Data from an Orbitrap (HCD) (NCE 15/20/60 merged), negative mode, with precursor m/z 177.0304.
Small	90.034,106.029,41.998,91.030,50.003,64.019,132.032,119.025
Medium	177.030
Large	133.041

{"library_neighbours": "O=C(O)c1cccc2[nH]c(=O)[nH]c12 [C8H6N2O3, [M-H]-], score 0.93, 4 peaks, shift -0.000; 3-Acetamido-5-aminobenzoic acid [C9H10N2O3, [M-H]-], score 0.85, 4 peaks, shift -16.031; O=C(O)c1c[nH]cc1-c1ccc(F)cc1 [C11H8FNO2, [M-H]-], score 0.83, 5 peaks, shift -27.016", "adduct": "[M-H]-", "candidate_formulas": "C6H8F2N2S (+0.3 ppm), C8H6N2O3 (-0.9 ppm)", "formula": "C8H6N2O3", "fragments": "133.041 C7H5N2O-, 106.029 C6H4NO-, 91.030 C5H3N2-, 90.034 C6H4N-, 41.998 CNO-", "diagnostic_ions": "41.998 = cyanate", "smiles": "O=C1Cc2c(C(=O)O)ccnc2N1"}
